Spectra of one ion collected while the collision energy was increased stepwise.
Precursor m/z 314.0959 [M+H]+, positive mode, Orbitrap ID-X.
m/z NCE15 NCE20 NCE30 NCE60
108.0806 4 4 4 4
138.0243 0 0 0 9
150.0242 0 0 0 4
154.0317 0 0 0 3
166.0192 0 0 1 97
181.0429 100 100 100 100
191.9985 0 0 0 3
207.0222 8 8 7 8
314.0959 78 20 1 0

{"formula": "C16H15N3O2S", "smiles": "COc1ccc2nc(NC(=O)Nc3cccc(C)c3)sc2c1"}
